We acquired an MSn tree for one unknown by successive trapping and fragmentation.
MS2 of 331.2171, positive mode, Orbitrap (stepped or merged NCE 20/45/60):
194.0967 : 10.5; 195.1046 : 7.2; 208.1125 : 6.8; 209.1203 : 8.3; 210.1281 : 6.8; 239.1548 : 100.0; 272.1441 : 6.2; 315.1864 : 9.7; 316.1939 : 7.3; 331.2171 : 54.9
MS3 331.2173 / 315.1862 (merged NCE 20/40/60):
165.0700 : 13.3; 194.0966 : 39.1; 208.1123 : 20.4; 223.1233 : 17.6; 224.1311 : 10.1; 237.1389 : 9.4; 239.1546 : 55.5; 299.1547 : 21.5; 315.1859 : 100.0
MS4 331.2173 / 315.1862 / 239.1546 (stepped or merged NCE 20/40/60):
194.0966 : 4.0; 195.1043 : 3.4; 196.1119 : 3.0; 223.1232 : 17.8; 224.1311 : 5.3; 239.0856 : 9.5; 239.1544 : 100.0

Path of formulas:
C23H27N2+, minus CH4 gives C22H23N2+, minus C6H4 gives C16H19N2+
ADDUCT: [M+H]+
FORMULA: C23H26N2
SMILES: CN(C)c1ccc(C(c2ccccc2)c2ccc(N(C)C)cc2)cc1
NAME: Leucomalachite green
